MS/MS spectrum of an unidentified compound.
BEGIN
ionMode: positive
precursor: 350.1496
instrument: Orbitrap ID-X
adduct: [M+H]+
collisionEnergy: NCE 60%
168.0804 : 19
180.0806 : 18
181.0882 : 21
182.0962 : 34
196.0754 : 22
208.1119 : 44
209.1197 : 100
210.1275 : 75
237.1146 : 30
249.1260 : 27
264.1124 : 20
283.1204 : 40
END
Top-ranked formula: C20H19N3O3. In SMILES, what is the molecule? O=C(O)C1CCOC1c1cncc(-c2cccc(Cn3cccn3)c2)c1.
